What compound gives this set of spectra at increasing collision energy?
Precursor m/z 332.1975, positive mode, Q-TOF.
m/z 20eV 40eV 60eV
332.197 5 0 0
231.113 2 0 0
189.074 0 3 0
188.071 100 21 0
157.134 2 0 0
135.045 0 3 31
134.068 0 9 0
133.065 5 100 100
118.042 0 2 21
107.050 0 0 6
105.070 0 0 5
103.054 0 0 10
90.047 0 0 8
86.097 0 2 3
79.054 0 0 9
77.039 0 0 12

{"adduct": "[M+H]+", "fragments": "188.071 C11H10NO2+, 77.039 C6H5+", "formula": "C18H25N3O3", "name": "N,N-diethyl-2-({[5-(4-methoxyphenyl)-1,3-oxazol-2-yl]methyl}(methyl)amino)acetamide", "smiles": "C(c1ncc(-c2ccc(OC)cc2)o1)N(C)CC(=O)N(CC)CC"}
